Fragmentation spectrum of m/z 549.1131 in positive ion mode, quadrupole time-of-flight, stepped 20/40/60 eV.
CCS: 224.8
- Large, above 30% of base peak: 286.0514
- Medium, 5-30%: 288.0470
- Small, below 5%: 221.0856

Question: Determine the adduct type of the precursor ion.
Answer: [2M+Na]+
Question: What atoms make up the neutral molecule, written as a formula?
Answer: C13H13NO3S
Question: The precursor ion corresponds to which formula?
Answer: C26H26N2NaO6S2+
Question: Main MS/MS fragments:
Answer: 286.0514 C13H13NNaO3S+
